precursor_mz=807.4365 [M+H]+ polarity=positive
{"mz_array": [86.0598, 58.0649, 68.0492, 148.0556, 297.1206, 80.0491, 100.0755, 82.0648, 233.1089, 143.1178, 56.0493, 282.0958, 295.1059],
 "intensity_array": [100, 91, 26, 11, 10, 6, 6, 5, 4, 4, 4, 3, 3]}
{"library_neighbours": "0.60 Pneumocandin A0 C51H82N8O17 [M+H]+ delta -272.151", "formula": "C42H56F2N8O6", "fragments": "148.0556 C9H7FN+, 86.0598 C4H8NO+, 80.0491 C5H6N+, 68.0492 C4H6N+, 58.0649 C3H8N+", "smiles": "CCC(NC(=O)C(C)NC)C(=O)N1CC(O)CC1Cc1c(-c2[nH]c3cc(F)ccc3c2CC2CC(O)CN2C(=O)C(CC)NC(=O)C(C)NC)[nH]c2cc(F)ccc12", "name": "Birinapant", "instrument": "Orbitrap ID-X", "collision_energy": "NCE 60"}
